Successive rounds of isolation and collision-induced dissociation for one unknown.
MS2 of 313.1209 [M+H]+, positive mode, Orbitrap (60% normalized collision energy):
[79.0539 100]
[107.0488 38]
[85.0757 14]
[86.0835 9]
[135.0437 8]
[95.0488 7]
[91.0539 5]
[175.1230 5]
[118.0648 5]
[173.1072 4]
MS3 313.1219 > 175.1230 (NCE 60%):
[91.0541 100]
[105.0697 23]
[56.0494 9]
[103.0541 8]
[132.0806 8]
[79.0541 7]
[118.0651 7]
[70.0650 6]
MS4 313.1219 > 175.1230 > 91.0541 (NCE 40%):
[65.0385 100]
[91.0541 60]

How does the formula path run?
C14H21N2O4S+ -(C3H6O4S)-> C11H15N2+ -(C4H8N2)-> C7H7+
formula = C14H20N2O4S
smiles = CCS(=O)(=O)N1CCN(C(C(=O)O)c2ccccc2)CC1
